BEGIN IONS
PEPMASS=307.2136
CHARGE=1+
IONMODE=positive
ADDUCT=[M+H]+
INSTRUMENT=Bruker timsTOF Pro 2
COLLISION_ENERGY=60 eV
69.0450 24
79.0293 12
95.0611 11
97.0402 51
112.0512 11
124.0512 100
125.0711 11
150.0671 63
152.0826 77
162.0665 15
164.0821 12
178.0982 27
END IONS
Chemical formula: C16H26N4O2
What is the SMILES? CCn1ccnc(N2CCC(NC3CCCOC3)CC2)c1=O
